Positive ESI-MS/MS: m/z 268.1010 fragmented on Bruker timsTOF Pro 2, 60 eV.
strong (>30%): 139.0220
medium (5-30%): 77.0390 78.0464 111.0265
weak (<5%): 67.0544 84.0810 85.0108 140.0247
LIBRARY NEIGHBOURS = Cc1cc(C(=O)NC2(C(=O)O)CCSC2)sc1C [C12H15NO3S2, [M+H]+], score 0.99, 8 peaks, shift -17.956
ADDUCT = [M+H]+
CANDIDATE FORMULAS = C13H17NO3S (+3.0 ppm), C11H19F2NS2 (+3.8 ppm), C8H18ClN5OS (+6.2 ppm), C11H14FN5S (-6.3 ppm), C14H10FN5 (+6.4 ppm); 17 CHNOPSFCl formulas within 10 ppm
FORMULA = C13H17NO3S
FRAGMENTS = 139.0220 C7H7OS+, 111.0265 C6H7S+, 78.0464 C6H6+, 77.0390 C6H5+, 67.0544 C5H7+
DIAGNOSTIC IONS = 84.0810 = tetrahydropyridinium (piperidine type)
SMILES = Cc1cc(C(=O)N2CCCCC2C(=O)O)sc1C
